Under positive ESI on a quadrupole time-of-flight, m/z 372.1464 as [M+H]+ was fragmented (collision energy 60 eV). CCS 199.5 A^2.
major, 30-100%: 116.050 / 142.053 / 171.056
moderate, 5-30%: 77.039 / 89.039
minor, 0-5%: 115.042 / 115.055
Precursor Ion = C21H18N5O2+
Fragments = 171.056 C10H7N2O+; 142.053 C9H6N2+; 116.050 C8H6N+
Formula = C21H17N5O2
Rdbe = 16
Smiles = Cc1cc(Oc2ncccn2)ccc1NC(=O)c1ccn(-c2ccccc2)n1
